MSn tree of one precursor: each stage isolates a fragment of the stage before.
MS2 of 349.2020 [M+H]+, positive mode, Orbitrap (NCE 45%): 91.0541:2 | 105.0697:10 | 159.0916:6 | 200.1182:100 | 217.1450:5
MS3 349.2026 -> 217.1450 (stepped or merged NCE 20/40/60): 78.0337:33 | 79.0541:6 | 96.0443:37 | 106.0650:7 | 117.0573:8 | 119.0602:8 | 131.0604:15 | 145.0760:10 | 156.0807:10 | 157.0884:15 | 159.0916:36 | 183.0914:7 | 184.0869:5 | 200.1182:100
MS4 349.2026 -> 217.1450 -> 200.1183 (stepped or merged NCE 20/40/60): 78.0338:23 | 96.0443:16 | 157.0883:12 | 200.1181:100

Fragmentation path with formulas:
C21H25N4O+ -(C9H8O)-> C12H17N4+ -(H3N)-> C12H14N3+
1. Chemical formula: C21H24N4O
2. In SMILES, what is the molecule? c1(-n2nc(C)c(CCNC(=O)CCc3ccccc3)c2C)ccccn1
